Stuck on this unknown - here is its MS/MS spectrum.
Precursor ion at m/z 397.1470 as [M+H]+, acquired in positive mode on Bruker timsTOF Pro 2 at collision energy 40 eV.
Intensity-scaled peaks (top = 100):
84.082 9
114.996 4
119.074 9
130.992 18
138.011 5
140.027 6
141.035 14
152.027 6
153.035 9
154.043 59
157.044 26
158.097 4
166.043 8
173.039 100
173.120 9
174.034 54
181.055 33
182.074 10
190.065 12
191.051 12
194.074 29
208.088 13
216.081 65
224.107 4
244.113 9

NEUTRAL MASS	396.1387
PRECURSOR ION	C18H26ClN4O2S+
FORMULA	C18H25ClN4O2S
SMILES	CC(C)n1cnc(S(=O)(=O)N2CCN(c3ccc(Cl)cc3)CC2(C)C)c1
